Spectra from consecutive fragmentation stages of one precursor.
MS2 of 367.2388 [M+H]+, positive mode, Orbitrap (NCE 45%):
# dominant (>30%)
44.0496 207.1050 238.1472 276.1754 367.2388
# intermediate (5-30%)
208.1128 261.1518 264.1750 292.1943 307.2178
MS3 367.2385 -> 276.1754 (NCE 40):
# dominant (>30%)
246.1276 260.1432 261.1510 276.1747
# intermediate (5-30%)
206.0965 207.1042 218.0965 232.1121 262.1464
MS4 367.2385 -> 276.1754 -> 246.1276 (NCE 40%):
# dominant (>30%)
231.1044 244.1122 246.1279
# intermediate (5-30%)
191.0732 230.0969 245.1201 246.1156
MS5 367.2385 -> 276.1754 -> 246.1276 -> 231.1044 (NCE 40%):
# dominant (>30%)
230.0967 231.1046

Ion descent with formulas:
C23H31N2O2+ -(C3H9NO2)-> C20H22N+ -(C2H6)-> C18H16N+ -(CH3)-> C17H13N+
FORMULA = C23H30N2O2
CLASS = Ergoline and derivatives / Clavines and derivatives
NP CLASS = Alkaloids > Tryptophan alkaloids > Ergot alkaloids
SMILES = C=CC(C)(C)c1[nH]c2cccc3c2c1CC1C3C(OC(C)=O)C(C)CN1C
NAME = Fumigaclavine C
REPORTED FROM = Aspergillus fumigatus, Aspergillus sydowii
